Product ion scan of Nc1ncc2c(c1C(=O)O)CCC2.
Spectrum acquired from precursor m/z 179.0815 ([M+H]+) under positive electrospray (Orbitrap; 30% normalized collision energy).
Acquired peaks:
{"peakList": [[133.0757,11,"C8H9N2+"],[151.0863,8,"C8H11N2O+"],[161.0707,100,"C9H9N2O+"],[179.0814,26,"C9H11N2O2+"]]}
